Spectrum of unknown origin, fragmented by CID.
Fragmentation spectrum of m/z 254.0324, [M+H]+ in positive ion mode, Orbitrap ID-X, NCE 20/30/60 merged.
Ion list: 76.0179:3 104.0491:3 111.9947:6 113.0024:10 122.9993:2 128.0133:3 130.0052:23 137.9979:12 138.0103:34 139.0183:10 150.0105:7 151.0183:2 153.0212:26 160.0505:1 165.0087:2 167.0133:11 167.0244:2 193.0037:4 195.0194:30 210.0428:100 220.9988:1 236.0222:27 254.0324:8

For [M+H]+ the neutral molecule weighs 254.0324 - 1.0073 = 253.0251.
Candidates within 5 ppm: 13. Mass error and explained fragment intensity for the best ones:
C9H8N3O4P -0.5 ppm, 100%
C10H8ClN3O3 -1.2 ppm, 100%
C7H11NO7S -2.0 ppm, 64%
C6H9FN3O5P -5.0 ppm, 41%
The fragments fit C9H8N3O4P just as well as C10H8ClN3O3, but the true formula is C10H8ClN3O3 (-1.2 ppm, RDBE 8).
MS2 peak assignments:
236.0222 C10H7ClN3O2+, loss of water (H2O)
210.0428 C9H9ClN3O+, loss of carbon dioxide (CO2)
195.0194 C8H6ClN3O+, loss of C2H3O2
193.0037 C8H4ClN3O+, loss of C2H5O2
111.9947 C5H3ClN+, loss of C5H6N2O3
These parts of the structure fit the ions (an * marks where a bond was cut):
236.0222 *C(=O)c1cc(OC)nn1-c1ncccc1Cl
210.0428 *c1cc(OC)nn1-c1ncccc1Cl
195.0194 *Oc1cc(*)n(-c2ncccc2Cl)n1
193.0037 *Oc1cc(*)n(-c2ncccc2Cl)n1
Confirmed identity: 1-(3-chloropyridin-2-yl)-3-methoxy-1H-pyrazole-5-carboxylic acid, C10H8ClN3O3, COc1cc(C(=O)O)n(-c2ncccc2Cl)n1
